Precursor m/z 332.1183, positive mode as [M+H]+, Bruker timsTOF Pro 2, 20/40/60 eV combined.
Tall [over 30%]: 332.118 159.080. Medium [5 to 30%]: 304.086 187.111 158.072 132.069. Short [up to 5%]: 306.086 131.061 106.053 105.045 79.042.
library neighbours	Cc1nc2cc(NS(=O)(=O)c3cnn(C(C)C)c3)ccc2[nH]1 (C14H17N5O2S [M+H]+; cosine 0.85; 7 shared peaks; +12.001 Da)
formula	C15H17N5O2S
fragments	304.086 C13H14N5O2S+; 158.072 C9H8N3+; 132.069 C8H8N2+
neutral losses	C2H4 (ethylene) to 304.086
rdbe	10
groups	aniline nitrogen, sulfonamide, benzene ring, imidazole, pyrazole
smiles	C1CCC1c1nc2cc(NS(=O)(=O)c3cnn(C)c3)ccc2[nH]1
name	N-(2-cyclobutyl-1H-1,3-benzodiazol-5-yl)-1-methyl-1H-pyrazole-4-sulfonamide
